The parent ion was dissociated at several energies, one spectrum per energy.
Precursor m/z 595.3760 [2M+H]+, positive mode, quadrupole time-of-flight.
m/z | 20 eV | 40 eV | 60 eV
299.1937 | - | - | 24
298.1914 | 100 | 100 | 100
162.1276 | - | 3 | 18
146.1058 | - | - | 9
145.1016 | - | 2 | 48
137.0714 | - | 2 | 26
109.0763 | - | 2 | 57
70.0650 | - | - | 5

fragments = 298.1914 C18H24N3O+, 162.1276 C11H16N+, 145.1016 C11H13+, 137.0714 C7H9N2O+, 109.0763 C6H9N2+
formula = C18H23N3O
smiles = Cc1ccc(C2CCCN2C(=O)Cc2c(C)n[nH]c2C)cc1
name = 2-(3,5-dimethyl-1H-pyrazol-4-yl)-1-[2-(4-methylphenyl)pyrrolidin-1-yl]ethan-1-one
